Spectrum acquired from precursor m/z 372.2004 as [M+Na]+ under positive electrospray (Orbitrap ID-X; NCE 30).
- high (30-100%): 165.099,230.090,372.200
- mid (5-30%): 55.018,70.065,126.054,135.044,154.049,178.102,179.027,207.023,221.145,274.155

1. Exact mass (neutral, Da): 349.2114
2. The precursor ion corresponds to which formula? C17H27N5NaO3+
3. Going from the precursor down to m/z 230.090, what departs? C7H14N2O
4. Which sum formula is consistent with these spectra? C17H27N5O3
5. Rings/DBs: 7
6. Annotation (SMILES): CCc1n[nH]c(=O)c(CNC(=O)N2CCCN(C(C)=O)CC2)c1CC
